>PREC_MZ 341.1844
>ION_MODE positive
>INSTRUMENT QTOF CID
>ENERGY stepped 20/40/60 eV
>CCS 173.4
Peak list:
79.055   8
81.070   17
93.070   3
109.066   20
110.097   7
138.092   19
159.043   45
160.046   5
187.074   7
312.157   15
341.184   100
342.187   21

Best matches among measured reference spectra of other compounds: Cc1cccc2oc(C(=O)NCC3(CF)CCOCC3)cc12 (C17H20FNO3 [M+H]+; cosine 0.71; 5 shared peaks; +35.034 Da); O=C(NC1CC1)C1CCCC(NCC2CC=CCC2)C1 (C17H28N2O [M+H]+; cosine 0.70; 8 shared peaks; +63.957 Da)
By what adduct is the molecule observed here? [M+H]+
What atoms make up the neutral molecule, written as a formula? C18H23F3N2O
Fragment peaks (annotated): 312.157 C17H21F3NO+; 187.074 C10H10F3+; 159.043 C8H6F3+; 138.092 C8H12NO+; 110.097 C7H12N+; 109.066 C7H9O+; 81.070 C6H9+; 79.055 C6H7+
Any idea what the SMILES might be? CC(Cc1ccc(C(F)(F)F)cc1)NC(=O)C1CC12CCNCC2
Compound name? N-{1-[4-(trifluoromethyl)phenyl]propan-2-yl}-6-azaspiro[2.5]octane-1-carboxamide
